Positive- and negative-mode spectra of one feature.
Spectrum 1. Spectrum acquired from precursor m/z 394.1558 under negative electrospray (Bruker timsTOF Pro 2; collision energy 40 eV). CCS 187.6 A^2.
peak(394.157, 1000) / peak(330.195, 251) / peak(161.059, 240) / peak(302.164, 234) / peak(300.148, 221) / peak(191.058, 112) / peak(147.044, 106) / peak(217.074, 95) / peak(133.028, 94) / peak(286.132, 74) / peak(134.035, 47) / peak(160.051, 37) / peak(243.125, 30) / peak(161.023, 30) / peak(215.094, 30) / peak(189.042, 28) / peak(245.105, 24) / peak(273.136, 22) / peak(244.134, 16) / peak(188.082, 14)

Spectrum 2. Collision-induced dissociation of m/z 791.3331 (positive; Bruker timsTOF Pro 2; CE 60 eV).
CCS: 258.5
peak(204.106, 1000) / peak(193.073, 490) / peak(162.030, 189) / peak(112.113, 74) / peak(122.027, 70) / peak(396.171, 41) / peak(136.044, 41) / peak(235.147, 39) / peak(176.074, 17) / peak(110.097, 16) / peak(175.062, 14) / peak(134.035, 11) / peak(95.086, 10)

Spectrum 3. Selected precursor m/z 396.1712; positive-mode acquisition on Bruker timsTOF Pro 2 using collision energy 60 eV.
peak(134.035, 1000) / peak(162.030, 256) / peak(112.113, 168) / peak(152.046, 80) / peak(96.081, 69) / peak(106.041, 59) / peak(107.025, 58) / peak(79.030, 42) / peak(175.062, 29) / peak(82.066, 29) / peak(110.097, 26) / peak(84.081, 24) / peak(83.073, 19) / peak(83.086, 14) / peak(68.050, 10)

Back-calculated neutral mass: 395.1631 from 394.1558 as [M-H]-, 395.1629 from 791.3331 as [2M+H]+, 395.1639 from 396.1712 as [M+H]+.
Question: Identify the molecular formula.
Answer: C17H25N5O4S
Question: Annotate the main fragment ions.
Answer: from the [2M+H]+ precursor, 204.106 C9H18NO2S+; 162.030 C7H4N3O2+; 136.044 C4H10NO2S+; 122.027 C3H8NO2S+; 112.113 C7H14N+
Question: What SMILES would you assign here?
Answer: c12ccc(C(=O)N(C)C(C)C3CCN(S(=O)(=O)CC)CC3)nc1[nH]c(=O)[nH]2
